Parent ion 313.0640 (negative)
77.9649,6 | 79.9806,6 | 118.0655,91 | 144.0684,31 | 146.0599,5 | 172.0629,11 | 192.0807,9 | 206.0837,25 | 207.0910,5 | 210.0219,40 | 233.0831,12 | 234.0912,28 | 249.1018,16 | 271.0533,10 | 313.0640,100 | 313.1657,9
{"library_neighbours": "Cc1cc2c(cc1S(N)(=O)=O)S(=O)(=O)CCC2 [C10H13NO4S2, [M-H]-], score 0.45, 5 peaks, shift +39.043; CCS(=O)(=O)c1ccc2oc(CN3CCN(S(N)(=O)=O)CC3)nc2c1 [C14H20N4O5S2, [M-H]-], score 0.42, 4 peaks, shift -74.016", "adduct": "[M-H]-", "formula": "C16H14N2O3S", "fragments": "271.0533 C14H11N2O2S-, 234.0912 C16H12NO-, 233.0831 C16H11NO-, 192.0807 C14H10N-, 146.0599 C9H8NO-, 118.0655 C8H8N-, 79.9806 H2NO2S-, 77.9649 NO2S-", "class": "Benzenesulfonamides", "smiles": "Cc1onc(-c2ccccc2)c1-c1ccc(S(N)(=O)=O)cc1", "name": "Valdecoxib", "instrument": "Orbitrap ID-X", "collision_energy": "NCE 30%"}
